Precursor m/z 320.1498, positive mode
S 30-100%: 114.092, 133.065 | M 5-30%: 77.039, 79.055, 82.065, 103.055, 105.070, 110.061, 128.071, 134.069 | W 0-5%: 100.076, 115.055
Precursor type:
[M+H]+
Candidate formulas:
C17H21NO5 (+1.7 ppm), C18H17N5O (-2.5 ppm), C15H20F3NO3 (+9.4 ppm); 35 CHNOPSFCl formulas within 10 ppm
Which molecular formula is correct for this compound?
C17H21NO5
Which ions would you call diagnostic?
77.039 = phenyl
Write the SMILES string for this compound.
c12cc(CC(=O)N3CCCC3(COC)C(=O)O)ccc1OCC2
Instrument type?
Bruker timsTOF Pro 2
Which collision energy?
60 eV
CCS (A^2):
173.4
